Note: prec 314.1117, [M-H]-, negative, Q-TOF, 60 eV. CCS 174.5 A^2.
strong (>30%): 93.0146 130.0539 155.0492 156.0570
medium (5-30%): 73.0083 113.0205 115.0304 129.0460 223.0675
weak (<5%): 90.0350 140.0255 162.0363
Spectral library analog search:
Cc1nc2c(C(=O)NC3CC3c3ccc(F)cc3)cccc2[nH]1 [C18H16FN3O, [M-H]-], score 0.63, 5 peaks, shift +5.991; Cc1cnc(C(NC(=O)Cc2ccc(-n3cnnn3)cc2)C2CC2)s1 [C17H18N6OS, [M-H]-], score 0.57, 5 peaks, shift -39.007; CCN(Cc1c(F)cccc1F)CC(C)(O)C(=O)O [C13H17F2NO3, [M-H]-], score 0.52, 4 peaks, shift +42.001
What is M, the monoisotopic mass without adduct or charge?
315.1183
Possible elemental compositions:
C17H15F2N3O (+2.1 ppm), C10H23FN3O3PS (+2.5 ppm), C15H20F2NO2P (-3.2 ppm), C11H25NO5S2 (+5.0 ppm), C12H24ClFNO3P (+7.4 ppm); 42 CHNOPSFCl formulas within 10 ppm
What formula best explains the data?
C17H15F2N3O
Fragment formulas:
156.0570 C9H6N3-; 130.0539 C8H6N2-; 93.0146 C6H2F-
Functional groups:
amide, benzene ring, pyridine, imidazole, aryl fluoride
Structure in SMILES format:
Cc1c(C(=O)NC(C)c2ccc(F)cc2F)ccc2cncn12
